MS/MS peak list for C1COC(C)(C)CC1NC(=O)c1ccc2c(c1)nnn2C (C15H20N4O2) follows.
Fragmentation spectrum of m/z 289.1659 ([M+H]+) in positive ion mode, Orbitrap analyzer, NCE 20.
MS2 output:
w [≤ 5 %]: m/z 178.061
m [5–30 %]: m/z 56.049 [C3H6N+]; 69.070 [C5H9+]; 113.096 [C7H13O+]; 233.103 [C11H13N4O2+]
s [> 30 %]: m/z 95.085 [C7H11+]; 160.051 [C8H6N3O+]; 177.077 [C8H9N4O+]; 289.166 [C15H21N4O2+]
